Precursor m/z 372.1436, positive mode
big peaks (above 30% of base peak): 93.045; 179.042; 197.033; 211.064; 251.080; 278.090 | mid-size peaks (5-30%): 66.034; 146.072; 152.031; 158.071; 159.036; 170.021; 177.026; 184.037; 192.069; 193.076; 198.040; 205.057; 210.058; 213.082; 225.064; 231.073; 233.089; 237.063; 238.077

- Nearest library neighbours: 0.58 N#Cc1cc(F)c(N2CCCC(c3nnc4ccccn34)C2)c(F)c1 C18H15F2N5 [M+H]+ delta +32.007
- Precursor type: [M+H]+
- Neutral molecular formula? C19H16F3N5
- Structure, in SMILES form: N#Cc1cc(N2CCC(c3nnc4ccccn34)CC2)ccc1C(F)(F)F
- Can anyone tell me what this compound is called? 5-(4-{[1,2,4]triazolo[4,3-a]pyridin-3-yl}piperidin-1-yl)-2-(trifluoromethyl)benzonitrile
- Instrument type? Bruker timsTOF Pro 2
- Energy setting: 60 eV
- CCS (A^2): 190.2
